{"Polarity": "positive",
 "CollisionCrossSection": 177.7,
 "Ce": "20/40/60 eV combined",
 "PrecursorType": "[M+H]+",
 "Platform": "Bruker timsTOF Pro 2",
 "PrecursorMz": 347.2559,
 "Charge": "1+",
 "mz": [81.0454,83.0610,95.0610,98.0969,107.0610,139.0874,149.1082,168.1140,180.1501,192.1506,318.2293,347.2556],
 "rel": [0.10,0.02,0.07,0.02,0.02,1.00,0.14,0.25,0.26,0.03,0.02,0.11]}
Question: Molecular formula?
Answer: C18H30N6O
Question: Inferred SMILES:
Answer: COCCn1cc(CNCC2CCCN(C)C2c2ccnn2C)cn1
